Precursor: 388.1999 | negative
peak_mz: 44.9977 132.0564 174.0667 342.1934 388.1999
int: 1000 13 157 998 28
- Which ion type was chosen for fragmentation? [M+HCOO]-
- Enter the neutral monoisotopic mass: 343.2008
- Formula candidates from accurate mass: C18H25N5O2 (+2.5 ppm), C17H30ClN3O2 (-2.8 ppm), C10H29N7O4S (+4.4 ppm); 14 CHNOPSFCl formulas within 5 ppm
- Empirical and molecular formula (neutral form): C18H25N5O2
- Annotated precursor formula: C19H26N5O4-
- Losses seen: CH2O2 (formic acid from the adduct) to 342.1934
- Structure, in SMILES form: Cc1nc(-c2cccc(NC(=O)NCCC3CCN(C)CC3)c2)no1
- Which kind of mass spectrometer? Orbitrap ID-X
- Collision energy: NCE 15%
